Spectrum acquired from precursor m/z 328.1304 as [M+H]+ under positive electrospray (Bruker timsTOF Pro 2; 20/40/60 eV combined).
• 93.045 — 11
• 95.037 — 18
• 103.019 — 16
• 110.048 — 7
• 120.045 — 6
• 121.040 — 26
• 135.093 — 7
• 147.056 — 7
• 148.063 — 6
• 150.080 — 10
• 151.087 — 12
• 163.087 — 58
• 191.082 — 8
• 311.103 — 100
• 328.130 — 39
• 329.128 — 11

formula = C17H17N3O4
rdbe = 11
smiles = CC1CN(C(=O)COc2ccc(C(N)=O)cc2)c2cccnc2O1
